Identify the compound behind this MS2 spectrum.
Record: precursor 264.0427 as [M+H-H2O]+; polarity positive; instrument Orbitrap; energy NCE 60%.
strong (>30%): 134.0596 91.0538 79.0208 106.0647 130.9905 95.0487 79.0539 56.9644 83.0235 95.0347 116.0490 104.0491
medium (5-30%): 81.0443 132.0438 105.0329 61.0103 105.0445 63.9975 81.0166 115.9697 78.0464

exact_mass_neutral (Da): 281.0470. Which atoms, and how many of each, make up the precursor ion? C11H10N3O3S+. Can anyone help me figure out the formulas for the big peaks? 134.0596 C8H8NO+; 130.9905 C3H3N2O2S+; 116.0490 C8H6N+; 106.0647 C7H8N+; 104.0491 C7H6N+; 95.0487 C6H7O+; 91.0538 C7H7+; 79.0539 C6H7+. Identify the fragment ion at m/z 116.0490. C8H6N+. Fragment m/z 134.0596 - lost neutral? C3H2N2O2S. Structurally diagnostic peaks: 105.0329 = benzoyl. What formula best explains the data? C11H11N3O4S. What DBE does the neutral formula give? 8. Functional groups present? carboxylic acid; aniline nitrogen; sulfonamide; benzene ring; pyrazole. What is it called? 2-(N-methyl-1H-pyrazole-4-sulfonamido)benzoic acid. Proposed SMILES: CN(c1ccccc1C(=O)O)S(=O)(=O)c1cn[nH]c1.
